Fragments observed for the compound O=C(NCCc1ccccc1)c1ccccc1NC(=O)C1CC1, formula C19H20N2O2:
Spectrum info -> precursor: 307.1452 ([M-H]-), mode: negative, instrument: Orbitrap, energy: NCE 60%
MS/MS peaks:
{"ions": [[41.9981, 17], [66.0344, 6], [85.0290, 3], [91.0548, 4], [92.0500, 46], [117.0453, 17], [135.0557, 5], [158.0604, 5], [160.0760, 11], [185.0713, 100]]}
